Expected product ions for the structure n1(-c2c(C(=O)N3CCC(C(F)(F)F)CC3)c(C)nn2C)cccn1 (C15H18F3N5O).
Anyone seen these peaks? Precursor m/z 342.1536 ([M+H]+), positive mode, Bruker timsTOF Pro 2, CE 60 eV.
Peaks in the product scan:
mass = [189.0781, 162.0674, 134.0721, 93.0456, 118.0500, 119.0525, 108.0564, 174.0543, 148.0513, 132.0563, 161.0828, 117.0459, 105.0455, 145.0403, 120.0560, 81.0461]
intensity = [100, 35, 15, 12, 11, 9, 8, 8, 8, 7, 7, 7, 6, 6, 5, 5]
label = ["C9H9N4O+", "C8H8N3O+", "", "", "", "C5H7F2N+", "", "", "C7H6N3O+", "", "", "", "", "C8H5N2O+", "C6H6N3+", ""]
